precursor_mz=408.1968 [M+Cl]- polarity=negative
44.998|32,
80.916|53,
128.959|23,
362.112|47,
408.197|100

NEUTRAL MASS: 373.2278
FORMULA: C20H28FN5O
INSTRUMENT: Orbitrap ID-X
COLLISION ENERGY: 15% (normalized)
